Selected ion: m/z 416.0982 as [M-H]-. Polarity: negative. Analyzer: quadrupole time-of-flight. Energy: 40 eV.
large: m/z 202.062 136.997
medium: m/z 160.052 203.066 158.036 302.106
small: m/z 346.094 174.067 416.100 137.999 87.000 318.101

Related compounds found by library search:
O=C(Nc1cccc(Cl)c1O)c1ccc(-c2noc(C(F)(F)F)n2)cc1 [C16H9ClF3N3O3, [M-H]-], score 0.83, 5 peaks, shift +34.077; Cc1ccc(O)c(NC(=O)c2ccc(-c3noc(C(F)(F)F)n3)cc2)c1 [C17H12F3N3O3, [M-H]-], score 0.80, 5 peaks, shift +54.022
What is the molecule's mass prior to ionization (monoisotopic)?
417.1049
Write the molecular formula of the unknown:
C19H14F3N5O3
Precursor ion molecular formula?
C19H13F3N5O3-
Write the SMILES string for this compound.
Cc1ccc(-c2n[nH]c(NC(=O)c3cccc(-c4noc(C(F)(F)F)n4)c3)c2C)o1
